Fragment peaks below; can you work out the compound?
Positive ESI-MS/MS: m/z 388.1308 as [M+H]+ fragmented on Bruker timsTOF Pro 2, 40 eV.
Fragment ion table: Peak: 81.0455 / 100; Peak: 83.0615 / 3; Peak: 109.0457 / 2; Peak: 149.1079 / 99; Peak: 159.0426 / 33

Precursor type [M+H]+; M(neutral) = 388.1308 - 1.0073 = 387.1235 Da.
10 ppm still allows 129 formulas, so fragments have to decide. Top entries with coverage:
C10H20F3N9S2 0.0 ppm, 100%
C15H14F5N7 +1.1 ppm, 100%
C17H20F3N3O2S +1.8 ppm, 100%
Candidates C17H20F3N3O2S and C15H14F5N7 explain the spectrum equally; C17H20F3N3O2S is correct (+1.8 ppm, RDBE 8).
Key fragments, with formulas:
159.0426 C8H6F3+, loss of C9H15N3O2S
83.0615 C4H7N2+, loss of C13H14F3NO2S
So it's O=S(=O)(Cc1ccccc1C(F)(F)F)NCc1ccn(C2CCCC2)n1, which fits C17H20F3N3O2S.
